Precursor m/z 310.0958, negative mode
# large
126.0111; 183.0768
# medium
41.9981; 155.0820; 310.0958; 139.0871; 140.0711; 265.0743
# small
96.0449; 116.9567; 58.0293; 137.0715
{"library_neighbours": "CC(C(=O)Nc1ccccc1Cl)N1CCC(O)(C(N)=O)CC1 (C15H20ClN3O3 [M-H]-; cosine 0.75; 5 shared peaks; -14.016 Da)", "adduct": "[M-H]-", "candidate_formulas": "C8H19ClN7O2P (+1.4 ppm), C14H18ClN3O3 (-1.9 ppm), C8H18F4N3O3P (+2.8 ppm), C11H18FNO8 (+4.6 ppm); 20 CHNOPSFCl formulas within 5 ppm", "formula": "C14H18ClN3O3", "neutral_losses": "CH3NO (formamide (or NH3 + CO)) to 265.0743", "groups": "amide, alcohol, tertiary amine, benzene ring, piperidine, aryl chloride", "smiles": "NC(=O)C1(O)CCCN(CC(=O)Nc2ccccc2Cl)C1", "instrument": "Orbitrap ID-X", "collision_energy": "NCE 30%"}
